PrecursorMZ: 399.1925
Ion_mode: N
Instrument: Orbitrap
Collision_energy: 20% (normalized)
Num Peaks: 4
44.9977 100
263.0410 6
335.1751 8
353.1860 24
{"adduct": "[M+HCOO]-", "formula": "C21H26N2O3", "precursor_ion": "C22H27N2O5-", "class": "Alkaloids and derivatives / Yohimbine alkaloids", "np_class": "Alkaloids > Tryptophan alkaloids", "smiles": "COC(=O)C1C(O)CCC2CN3CCc4c([nH]c5ccccc45)C3CC21"}
